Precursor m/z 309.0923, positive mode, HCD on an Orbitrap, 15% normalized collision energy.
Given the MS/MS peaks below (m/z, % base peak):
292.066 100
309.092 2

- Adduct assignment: [M+H]+
- Neutral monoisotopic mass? 308.0847
- Neutral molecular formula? C16H18Cl2N2
- Composition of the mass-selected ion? C16H19Cl2N2+
- What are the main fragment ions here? 292.066 C16H16Cl2N+
- What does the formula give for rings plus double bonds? 8
- functional_groups: primary amine; benzene ring; aryl chloride
- Can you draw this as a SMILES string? CC(N)(c1ccc(Cl)cc1)C(C)(N)c1ccc(Cl)cc1
